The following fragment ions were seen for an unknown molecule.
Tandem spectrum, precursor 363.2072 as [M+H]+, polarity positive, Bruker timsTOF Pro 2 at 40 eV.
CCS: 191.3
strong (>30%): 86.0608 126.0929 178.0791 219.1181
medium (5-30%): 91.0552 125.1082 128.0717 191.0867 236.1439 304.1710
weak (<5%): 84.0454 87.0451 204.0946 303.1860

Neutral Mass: 362.1994
Precursor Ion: C23H27N2O2+
Fragments: 178.0791 C14H10+; 126.0929 C7H12NO+; 86.0608 C4H8NO+
Diagnostic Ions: 91.0552 = benzyl/tropylium
Formula: C23H26N2O2
Rdbe: 12
Groups: amide, benzene ring
Smiles: CC(=O)NCCCC(=O)NCC1CC2c3ccccc3C1c1ccccc12
Name: 4-acetamido-N-({tetracyclo[6.6.2.0^{2,7}.0^{9,14}]hexadeca-2,4,6,9,11,13-hexaen-15-yl}methyl)butanamide
